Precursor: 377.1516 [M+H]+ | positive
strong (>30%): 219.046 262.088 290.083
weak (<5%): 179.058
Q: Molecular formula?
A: C19H21FN2O5
Q: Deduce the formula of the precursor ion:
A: C19H22FN2O5+
Q: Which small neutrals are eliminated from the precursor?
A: C4H9NO (morpholine) to 290.083
Q: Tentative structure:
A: CN(CC(=O)N1CCOCC1)C(=O)c1ccc(COc2ccc(F)cc2)o1
Q: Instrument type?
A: Bruker timsTOF Pro 2
Q: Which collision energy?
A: 20 eV
Q: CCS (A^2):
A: 269.7
